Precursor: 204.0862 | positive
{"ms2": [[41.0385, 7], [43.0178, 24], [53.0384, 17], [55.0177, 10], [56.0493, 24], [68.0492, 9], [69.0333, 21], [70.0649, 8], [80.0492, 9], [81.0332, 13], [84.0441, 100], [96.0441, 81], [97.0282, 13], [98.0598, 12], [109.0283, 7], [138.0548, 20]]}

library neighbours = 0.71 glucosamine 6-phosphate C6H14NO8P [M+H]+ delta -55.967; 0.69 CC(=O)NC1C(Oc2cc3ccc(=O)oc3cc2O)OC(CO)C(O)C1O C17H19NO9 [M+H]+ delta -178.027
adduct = [M+H-H2O]+
formula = C8H15NO6
np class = Carbohydrates; Aminosugars and aminoglycosides; Aminosugars
smiles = CC(=O)NC1C(O)OC(CO)C(O)C1O
reported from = Homo sapiens, Escherichia coli, Caenorhabditis elegans
instrument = Orbitrap ID-X
collision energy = NCE 60
